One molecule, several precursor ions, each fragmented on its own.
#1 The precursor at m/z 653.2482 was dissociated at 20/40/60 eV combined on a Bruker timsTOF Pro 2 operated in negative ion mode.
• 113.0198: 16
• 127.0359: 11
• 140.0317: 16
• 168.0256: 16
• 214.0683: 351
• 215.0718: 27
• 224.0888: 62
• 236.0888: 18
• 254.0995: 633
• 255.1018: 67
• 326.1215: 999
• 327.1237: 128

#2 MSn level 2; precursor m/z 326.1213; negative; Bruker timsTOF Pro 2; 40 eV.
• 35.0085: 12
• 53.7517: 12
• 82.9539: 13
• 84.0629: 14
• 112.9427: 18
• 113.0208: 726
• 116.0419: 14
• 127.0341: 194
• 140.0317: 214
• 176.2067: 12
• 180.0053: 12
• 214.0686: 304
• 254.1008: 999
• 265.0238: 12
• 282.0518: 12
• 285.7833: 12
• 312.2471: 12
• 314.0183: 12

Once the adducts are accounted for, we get 327.1277 from 653.2482 as [2M-H]-; 327.1286 from 326.1213 as [M-H]-.
1. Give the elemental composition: C16H19F2NO4
2. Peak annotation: from the [M-H]- precursor, 254.1008 C13H14F2NO2-; 214.0686 C10H10F2NO2-; 140.0317 C7H4F2N-; 113.0208 C6H3F2-
3. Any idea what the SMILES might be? O=C(O)CCN(Cc1ccc(F)c(F)c1)C(=O)CC1CCOC1
4. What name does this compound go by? 3-{N-[(3,4-difluorophenyl)methyl]-2-(oxolan-3-yl)acetamido}propanoic acid
